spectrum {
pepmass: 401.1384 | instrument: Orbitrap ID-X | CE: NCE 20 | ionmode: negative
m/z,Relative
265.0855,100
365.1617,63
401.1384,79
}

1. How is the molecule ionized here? [M+Cl]-
2. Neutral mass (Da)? 366.1692
3. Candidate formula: C20H22N4O3
4. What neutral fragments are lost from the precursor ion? ClH (hydrogen chloride) to 365.1617
5. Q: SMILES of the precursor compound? O=C(NCc1ccccc1)Nc1ccc2onc(CN3CCOCC3)c2c1
